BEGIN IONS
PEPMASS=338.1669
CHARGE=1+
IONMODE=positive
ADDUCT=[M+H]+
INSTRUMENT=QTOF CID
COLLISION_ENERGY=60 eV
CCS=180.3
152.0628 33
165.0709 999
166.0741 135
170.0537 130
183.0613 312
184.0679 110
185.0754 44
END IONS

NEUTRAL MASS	337.1590
PRECURSOR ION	C20H21FN3O+
FORMULA	C20H20FN3O
GROUPS	amide, benzene ring, pyrazole, aryl fluoride
SMILES	Cn1cc(CCC(=O)NC(c2ccccc2)c2cccc(F)c2)cn1
